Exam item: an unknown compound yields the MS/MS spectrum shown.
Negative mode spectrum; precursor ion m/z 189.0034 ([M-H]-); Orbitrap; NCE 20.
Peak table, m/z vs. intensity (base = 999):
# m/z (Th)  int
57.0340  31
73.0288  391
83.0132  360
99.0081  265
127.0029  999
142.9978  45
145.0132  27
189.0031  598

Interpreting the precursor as [M-H]- gives M = 189.0034 + 1.0073, i.e. 190.0107 Da.
Within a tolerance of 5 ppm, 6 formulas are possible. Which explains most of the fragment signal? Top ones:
C4H8F2O4S -2.4 ppm, 83%
C6H6O7 -3.6 ppm, 100%
C7H7FO3S +3.6 ppm, 49%
C6H6O7 is favoured by the fragmentation data (-3.6 ppm; RDBE 4).
Fragments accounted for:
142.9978 C5H3O5-, loss of formic acid (or H2O + CO) (CH2O2)
127.0029 C5H3O4-, loss of CH2O3
99.0081 C4H3O3-, loss of C2H2O4
83.0132 C4H3O2-, loss of C2H2O5
73.0288 C3H5O2-, loss of C3O5
57.0340 C3H5O-, loss of C3O6
The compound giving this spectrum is Garcinia lactone, C6H6O7, SMILES O=C1CC(O)(C(=O)O)C(C(=O)O)O1.
Biosynthetic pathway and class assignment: Amino acids and Peptides; Small peptides; Aminoacids
Reported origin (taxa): Garcinia gummi-gutta, Garcinia cowa and 1 more
